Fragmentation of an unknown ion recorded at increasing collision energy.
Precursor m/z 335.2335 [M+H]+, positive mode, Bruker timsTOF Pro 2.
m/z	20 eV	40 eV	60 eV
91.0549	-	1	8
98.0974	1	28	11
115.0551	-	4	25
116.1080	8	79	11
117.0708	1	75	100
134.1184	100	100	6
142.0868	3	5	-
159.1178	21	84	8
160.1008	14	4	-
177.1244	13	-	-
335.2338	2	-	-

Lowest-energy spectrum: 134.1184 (C6H16NO2+) on top. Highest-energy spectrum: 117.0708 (C9H9+) on top.
- Dominant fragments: 177.1244 C7H17N2O3+; 160.1008 C10H12N2+; 159.1178 C12H15+; 134.1184 C6H16NO2+; 117.0708 C9H9+; 116.1080 C6H14NO+; 115.0551 C9H7+; 98.0974 C6H12N+
- Give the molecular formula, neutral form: C19H30N2O3
- Translate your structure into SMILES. CC(O)CN(C(=O)NC1CCc2ccc(C(C)C)cc21)C(C)CO
- Name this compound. 3-(1-hydroxypropan-2-yl)-3-(2-hydroxypropyl)-1-[6-(propan-2-yl)-2,3-dihydro-1H-inden-1-yl]urea
